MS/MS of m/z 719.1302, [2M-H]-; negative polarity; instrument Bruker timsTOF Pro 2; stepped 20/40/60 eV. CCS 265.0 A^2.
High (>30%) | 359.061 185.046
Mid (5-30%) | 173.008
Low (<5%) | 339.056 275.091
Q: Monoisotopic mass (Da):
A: 360.0692
Q: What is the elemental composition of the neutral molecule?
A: C16H13FN4O3S
Q: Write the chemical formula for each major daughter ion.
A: 173.008 C7H6FO2S-
Q: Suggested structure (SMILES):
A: CS(=O)(=O)c1ccc(F)c(C(=O)Nc2cccc(-c3nnc[nH]3)c2)c1
